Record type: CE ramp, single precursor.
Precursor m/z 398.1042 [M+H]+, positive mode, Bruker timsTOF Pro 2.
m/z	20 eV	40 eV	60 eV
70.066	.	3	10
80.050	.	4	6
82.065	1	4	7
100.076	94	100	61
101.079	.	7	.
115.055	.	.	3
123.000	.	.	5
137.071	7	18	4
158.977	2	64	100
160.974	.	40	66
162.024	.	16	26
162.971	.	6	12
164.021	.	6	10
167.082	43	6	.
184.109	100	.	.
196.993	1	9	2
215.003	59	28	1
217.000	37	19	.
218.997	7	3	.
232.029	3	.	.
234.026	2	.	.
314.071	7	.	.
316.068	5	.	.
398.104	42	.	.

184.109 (C8H14N3O2+) rules the low-energy spectrum, and 158.977 (C7H5Cl2+) rules the high-energy one.
Q: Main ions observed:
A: 215.003 C10H9Cl2O+; 184.109 C8H14N3O2+; 167.082 C8H11N2O2+; 162.024 C10H7Cl+; 158.977 C7H5Cl2+; 137.071 C7H9N2O+; 100.076 C5H10NO+; 70.066 C4H8N+
Q: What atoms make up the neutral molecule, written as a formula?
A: C18H21Cl2N3O3
Q: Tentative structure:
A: Clc1cc(CCCC(=O)NC2(c3nc(C)no3)CCOCC2)ccc1Cl
Q: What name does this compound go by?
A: 4-(3,4-dichlorophenyl)-N-[4-(3-methyl-1,2,4-oxadiazol-5-yl)oxan-4-yl]butanamide
